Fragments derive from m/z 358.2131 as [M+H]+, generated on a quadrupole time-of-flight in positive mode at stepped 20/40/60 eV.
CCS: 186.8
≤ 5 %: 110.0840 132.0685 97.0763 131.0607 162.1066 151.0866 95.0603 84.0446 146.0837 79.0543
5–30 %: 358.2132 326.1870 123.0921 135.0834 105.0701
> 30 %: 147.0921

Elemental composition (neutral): C20H27N3O3. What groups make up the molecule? amide, methoxy, benzene ring, pyrrolidine, imidazole. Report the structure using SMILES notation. COC1CC(c2nc(C)c(C)[nH]2)N(C(=O)COc2cc(C)ccc2C)C1.
